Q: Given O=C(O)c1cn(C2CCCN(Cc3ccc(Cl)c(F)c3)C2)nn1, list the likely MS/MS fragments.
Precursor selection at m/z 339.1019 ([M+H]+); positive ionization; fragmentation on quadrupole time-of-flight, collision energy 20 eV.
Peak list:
226.080/999
143.006/444
124.100/303
295.113/294
339.102/64
